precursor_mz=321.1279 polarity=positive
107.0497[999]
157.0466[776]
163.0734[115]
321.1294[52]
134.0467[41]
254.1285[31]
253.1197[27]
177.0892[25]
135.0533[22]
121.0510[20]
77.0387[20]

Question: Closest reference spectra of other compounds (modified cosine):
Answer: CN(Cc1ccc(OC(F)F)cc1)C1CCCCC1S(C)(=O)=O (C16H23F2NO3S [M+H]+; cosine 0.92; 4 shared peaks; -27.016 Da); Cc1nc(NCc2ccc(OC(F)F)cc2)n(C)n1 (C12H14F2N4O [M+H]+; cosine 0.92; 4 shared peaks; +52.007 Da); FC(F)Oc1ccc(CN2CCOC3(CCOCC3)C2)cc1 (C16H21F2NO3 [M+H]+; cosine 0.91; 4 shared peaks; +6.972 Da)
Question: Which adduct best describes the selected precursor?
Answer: [M+H]+
Question: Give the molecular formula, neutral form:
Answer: C14H14F2N6O
Question: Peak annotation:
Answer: 157.0466 C8H7F2O+, 134.0467 C5H4N5+, 107.0497 C7H7O+
Question: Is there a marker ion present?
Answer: 107.0497 = hydroxybenzyl, 77.0387 = phenyl
Question: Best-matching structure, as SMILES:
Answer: CN(Cc1ccc(OC(F)F)cc1)c1nc(N)nc2nc[nH]c12
Question: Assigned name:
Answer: N6-{[4-(difluoromethoxy)phenyl]methyl}-N6-methyl-7H-purine-2,6-diamine
Question: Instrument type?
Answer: Bruker timsTOF Pro 2
Question: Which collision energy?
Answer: 40 eV
Question: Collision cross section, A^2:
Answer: 172.7
